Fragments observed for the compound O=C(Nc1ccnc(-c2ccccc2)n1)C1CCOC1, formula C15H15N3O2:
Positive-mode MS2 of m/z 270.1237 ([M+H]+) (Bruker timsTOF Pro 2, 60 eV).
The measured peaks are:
69.0451:4 77.0388:12[C6H5+] 104.0498:100 128.0498:14 155.0609:45[C10H7N2+] 172.0876:41[C10H10N3+]
CCS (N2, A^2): 164.3
